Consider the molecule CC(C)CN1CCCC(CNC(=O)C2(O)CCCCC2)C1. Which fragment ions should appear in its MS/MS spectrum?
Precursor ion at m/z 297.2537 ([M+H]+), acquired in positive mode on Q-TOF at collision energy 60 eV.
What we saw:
81.071 100 C6H9+
79.055 52 C6H7+
98.097 35 C6H12N+
100.113 26 C6H14N+
96.082 22 C6H10N+
99.082 11 C6H11O+
154.160 10 C10H20N+
77.040 10 C6H5+
